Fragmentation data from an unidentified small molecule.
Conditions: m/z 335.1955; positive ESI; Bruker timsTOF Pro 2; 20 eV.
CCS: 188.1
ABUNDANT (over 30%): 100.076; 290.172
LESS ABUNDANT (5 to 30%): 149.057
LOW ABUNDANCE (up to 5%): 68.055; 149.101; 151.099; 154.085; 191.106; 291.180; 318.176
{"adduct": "[M+H]+", "formula": "C18H26N2O4", "smiles": "COC1CC(C(N)=O)N(C(=O)CCOc2ccc(C(C)C)cc2)C1", "name": "(2S,4S)-4-methoxy-1-{3-[4-(propan-2-yl)phenoxy]propanoyl}pyrrolidine-2-carboxamide"}
